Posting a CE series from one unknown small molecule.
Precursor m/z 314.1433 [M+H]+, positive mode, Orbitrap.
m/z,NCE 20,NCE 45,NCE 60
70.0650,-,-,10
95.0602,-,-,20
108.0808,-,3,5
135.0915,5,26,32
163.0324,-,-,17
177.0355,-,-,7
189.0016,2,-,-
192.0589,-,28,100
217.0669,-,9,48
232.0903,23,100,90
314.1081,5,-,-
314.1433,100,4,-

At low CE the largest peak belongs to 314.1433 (C16H20N5S+); by high CE, 192.0589 (C9H10N3S+) is largest.
Question: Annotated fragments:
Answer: 232.0903 C12H14N3S+, 217.0669 C11H11N3S+, 192.0589 C9H10N3S+, 163.0324 C8H7N2S+, 135.0915 C8H11N2+, 95.0602 C5H7N2+
Question: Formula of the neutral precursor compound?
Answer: C16H19N5S
Question: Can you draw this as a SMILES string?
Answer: CCc1cc2c(N3CC(Cn4cc(C)cn4)C3)ncnc2s1
